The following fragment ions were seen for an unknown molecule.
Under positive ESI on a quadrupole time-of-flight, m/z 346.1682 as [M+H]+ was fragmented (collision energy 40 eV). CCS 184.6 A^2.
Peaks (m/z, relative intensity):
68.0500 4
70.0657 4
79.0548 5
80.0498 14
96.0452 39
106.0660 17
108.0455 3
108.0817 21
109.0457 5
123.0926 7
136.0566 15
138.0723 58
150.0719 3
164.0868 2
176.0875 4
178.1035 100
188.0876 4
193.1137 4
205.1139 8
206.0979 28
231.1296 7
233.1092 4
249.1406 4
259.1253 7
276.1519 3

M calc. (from [M+H]+): 346.1682 - 1.0073 = 345.1609 Da
Taking C17H20FN5O2 from the 49 candidates at 10 ppm (+2.4 ppm error, RDBE 10).
Which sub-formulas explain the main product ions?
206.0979 C12H13FNO+, loss of C5H8N4O
188.0876 C12H11FN+, loss of C5H10N4O2
178.1035 C11H13FN+, loss of C6H8N4O2
138.0723 C8H9FN+, loss of C9H12N4O2
136.0566 C8H7FN+, loss of C9H14N4O2
109.0457 C7H6F+, loss of C10H15N5O2; fluorobenzyl
80.0498 C5H6N+, loss of C12H15FN4O2
Likely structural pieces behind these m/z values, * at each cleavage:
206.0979 *C1CCCN(c2ccc(F)cc2C)C1=O
138.0723 *CN(*)c1ccc(F)cc1C
136.0566 *CN(*)c1ccc(F)cc1C
109.0457 *c1ccc(F)cc1C
Our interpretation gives N-({1-[1-(4-fluoro-2-methylphenyl)-2-oxopiperidin-3-yl]-1H-1,2,3-triazol-4-yl}methyl)acetamide (C17H20FN5O2): CC(=O)NCc1cn(C2CCCN(c3ccc(F)cc3C)C2=O)nn1
